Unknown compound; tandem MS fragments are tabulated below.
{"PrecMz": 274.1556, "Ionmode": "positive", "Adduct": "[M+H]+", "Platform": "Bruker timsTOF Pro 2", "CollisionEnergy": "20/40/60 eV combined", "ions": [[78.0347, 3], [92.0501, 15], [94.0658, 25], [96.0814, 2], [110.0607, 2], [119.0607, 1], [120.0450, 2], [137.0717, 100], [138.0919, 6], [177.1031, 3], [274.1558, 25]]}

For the [M+H]+ case the neutral comes to 274.1556 - 1.0073 = 273.1483 Da.
Neutral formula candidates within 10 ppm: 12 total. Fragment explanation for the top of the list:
C12H20FN3O3 -2.0 ppm, 94%
C15H19N3O2 +2.2 ppm, 98%
C8H16FN9O +7.8 ppm, 98%
Parsimony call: C15H19N3O2 (+2.2 ppm, RDBE 8) beats C8H16FN9O, which covers the fragments equally but needs more heteroatom kinds.
Working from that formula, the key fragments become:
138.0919 C8H12NO+, loss of C7H8N2O
137.0717 C7H9N2O+, loss of C8H11NO
94.0658 C6H8N+, loss of C9H12N2O2
92.0501 C6H6N+, loss of C9H14N2O2
78.0347 C5H4N+, loss of C10H16N2O2
Product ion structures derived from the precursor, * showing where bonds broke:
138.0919 *C(CC)c1c(C)noc1C
137.0717 *NC(=O)c1cncc(C)c1
94.0658 *c1cncc(C)c1
92.0501 *c1cncc(C)c1
Verdict: CCC(NC(=O)c1cncc(C)c1)c1c(C)noc1C (formula C15H19N3O2).
